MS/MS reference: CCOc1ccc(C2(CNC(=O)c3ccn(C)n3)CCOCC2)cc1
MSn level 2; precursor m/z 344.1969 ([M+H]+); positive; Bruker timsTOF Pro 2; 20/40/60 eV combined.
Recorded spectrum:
M/Z	height	label
344.1977	182	C19H26N3O3+
222.1244	117	C11H16N3O2+
201.1278	197	C14H17O+
173.0967	271	C12H13O+
145.0651	222	C10H9O+
126.0666	432	C5H8N3O+
109.0401	999	C5H5N2O+
107.0497	327	C7H7O+
